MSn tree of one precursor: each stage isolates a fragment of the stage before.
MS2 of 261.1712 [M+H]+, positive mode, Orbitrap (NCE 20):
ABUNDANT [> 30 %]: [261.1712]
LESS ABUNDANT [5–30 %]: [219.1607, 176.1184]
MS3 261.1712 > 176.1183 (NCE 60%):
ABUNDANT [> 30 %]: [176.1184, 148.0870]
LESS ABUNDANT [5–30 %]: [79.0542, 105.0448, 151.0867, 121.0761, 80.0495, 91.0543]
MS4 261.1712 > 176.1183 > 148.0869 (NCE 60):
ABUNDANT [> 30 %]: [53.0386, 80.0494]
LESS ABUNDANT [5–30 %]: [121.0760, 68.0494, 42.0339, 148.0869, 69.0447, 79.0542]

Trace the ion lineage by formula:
C14H21N4O+ -(C4H7NO)-> C10H14N3+ -(C2H4)-> C8H10N3+
Elemental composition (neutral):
C14H20N4O
What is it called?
1-[4-(5,6,7,8-tetrahydroquinazolin-2-yl)piperazin-1-yl]ethan-1-one
Structure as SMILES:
CC(=O)N1CCN(c2ncc3c(n2)CCCC3)CC1
